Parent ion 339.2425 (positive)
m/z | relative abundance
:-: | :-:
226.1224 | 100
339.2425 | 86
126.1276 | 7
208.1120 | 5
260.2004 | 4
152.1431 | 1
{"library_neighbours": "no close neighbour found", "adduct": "[M+H]+", "neutral_mass": "338.2358", "candidate_formulas": "C14H34N4O3S (+0.2 ppm), C12H28F2N8O (-0.6 ppm), C22H30N2O (-1.7 ppm), C15H27FN8 (+2.8 ppm); 7 CHNOPSFCl formulas within 5 ppm", "formula": "C22H30N2O", "smiles": "C(CCC(O)(c1ccccc1)c1ccccn1)N1C(C)CCCC1C", "name": "Pirmenol", "instrument": "Orbitrap ID-X", "collision_energy": "NCE 20"}
